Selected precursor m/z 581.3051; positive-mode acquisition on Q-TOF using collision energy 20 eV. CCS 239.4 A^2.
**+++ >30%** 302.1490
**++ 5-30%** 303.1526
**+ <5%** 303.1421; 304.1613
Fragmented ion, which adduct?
[2M+Na]+
Formula:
C14H21N3O3
What's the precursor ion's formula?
C28H42N6NaO6+
